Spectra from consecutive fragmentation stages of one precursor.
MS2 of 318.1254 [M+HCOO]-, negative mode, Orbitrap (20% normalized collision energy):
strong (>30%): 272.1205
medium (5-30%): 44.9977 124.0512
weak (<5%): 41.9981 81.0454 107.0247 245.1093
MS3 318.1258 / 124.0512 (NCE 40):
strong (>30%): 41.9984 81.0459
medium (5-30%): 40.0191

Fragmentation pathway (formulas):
C16H17FN3O3-, minus C11H11FO2 gives C5H6N3O-
MolecularFormula: C15H16FN3O
Which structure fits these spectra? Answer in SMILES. CC1(c2ccc(F)cc2)CC1NC(=O)Cc1ccn[nH]1
